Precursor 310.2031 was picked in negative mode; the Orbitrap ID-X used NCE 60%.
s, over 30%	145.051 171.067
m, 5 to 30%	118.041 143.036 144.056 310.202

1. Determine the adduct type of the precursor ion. [M-H]-
2. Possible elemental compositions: C10H29N7O2S (+0.1 ppm), C14H30FNO5 (-1.4 ppm), C18H25N5 (-2.0 ppm), C17H29NO4 (+2.3 ppm), C15H31F2NOS (+3.0 ppm)
3. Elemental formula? C18H25N5
4. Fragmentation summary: 171.067 C9H7N4-; 145.051 C7H5N4-; 144.056 C8H6N3-; 143.036 C7H3N4-
5. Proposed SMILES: c1cc2c(NC3CCN(CC4CCCC4)CC3)ncnc2cn1
